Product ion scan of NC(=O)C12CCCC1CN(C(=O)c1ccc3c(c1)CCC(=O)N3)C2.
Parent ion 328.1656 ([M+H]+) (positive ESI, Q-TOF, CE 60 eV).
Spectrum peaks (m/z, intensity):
s, over 30% | 118.0657 / 146.0608 / 174.0557
m, 5 to 30% | 91.0546 / 104.0498 / 117.0577
w, up to 5% | 77.0389 / 132.0449
CCS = 180.5
